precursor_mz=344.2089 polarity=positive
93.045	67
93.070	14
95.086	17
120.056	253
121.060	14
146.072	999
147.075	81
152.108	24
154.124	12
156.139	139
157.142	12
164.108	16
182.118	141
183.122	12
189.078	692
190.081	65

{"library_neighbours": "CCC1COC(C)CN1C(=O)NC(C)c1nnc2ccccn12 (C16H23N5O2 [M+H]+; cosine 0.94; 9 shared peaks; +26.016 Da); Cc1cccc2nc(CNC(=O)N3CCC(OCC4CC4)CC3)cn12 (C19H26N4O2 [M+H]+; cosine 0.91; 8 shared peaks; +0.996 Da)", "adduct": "[M+H]+", "neutral_mass": "343.2008", "formula": "C18H25N5O2", "fragments": "189.078 C9H9N4O+; 182.118 C10H16NO2+; 156.139 C9H18NO+; 146.072 C8H8N3+; 120.056 C6H6N3+; 93.045 C5H5N2+", "name": "3-(oxan-4-yl)-N-(1-{[1,2,4]triazolo[4,3-a]pyridin-3-yl}ethyl)pyrrolidine-1-carboxamide", "smiles": "CC(NC(=O)N1CCC(C2CCOCC2)C1)c1nnc2ccccn12", "instrument": "Bruker timsTOF Pro 2", "collision_energy": "40 eV", "ccs": "186.7"}
